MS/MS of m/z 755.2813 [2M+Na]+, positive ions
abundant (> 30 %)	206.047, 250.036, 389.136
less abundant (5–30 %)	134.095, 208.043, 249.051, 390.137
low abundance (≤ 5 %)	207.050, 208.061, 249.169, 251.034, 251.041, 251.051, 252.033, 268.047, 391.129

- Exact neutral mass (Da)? 366.1459
- What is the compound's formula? C17H23ClN4O3
- Annotated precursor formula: C34H46Cl2N8NaO6+
- How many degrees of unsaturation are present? 8
- Functional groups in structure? carboxylic acid; amide; pyrrolidine; pyrimidine; aryl chloride
- Compound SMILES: CC1CCC(NC(=O)c2nc(N3CCCC3)ncc2Cl)(C(=O)O)CC1
- What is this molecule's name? 1-[5-chloro-2-(pyrrolidin-1-yl)pyrimidine-4-amido]-4-methylcyclohexane-1-carboxylic acid
- Instrument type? Bruker timsTOF Pro 2
- Collision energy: 60 eV
- Collision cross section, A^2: 280.8
